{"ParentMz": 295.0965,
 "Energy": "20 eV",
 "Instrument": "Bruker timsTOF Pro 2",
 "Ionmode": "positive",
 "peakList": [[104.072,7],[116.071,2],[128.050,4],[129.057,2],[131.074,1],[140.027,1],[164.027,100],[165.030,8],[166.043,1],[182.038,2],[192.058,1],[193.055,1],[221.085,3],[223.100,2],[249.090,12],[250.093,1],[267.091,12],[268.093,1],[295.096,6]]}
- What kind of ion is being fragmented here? [M+H]+
- Which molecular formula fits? C13H15ClN4O2
- Functional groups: carboxylic acid, tertiary amine, benzene ring, aryl chloride
- Connectivity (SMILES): CC(C(=O)O)N(C)Cc1cn(-c2ccc(Cl)cc2)nn1
